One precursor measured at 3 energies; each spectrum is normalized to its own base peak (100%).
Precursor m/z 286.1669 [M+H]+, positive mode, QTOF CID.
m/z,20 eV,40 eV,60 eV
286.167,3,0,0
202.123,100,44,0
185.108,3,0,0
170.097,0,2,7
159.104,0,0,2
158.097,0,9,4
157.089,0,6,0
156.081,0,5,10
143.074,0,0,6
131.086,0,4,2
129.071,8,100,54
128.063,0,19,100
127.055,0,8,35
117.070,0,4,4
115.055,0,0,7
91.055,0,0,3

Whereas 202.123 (C13H16NO+) is the most intense fragment under gentle conditions, 128.063 (C10H8+) prevails under harsh ones.
FORMULA: C15H19N5O
SMILES: Cn1nnnc1CN1CCOC2(CCc3ccccc32)C1
